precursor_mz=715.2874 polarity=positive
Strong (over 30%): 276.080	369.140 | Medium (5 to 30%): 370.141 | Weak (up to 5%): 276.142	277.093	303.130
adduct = [2M+Na]+
formula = C19H20F2N2O2
fragments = 276.080 C13H13F2NNaO2+
smiles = O=C(Cc1ccc(F)c(F)c1)N1CCC(O)(Cc2ccccn2)CC1
instrument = Bruker timsTOF Pro 2
collision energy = 60 eV
ccs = 263.9
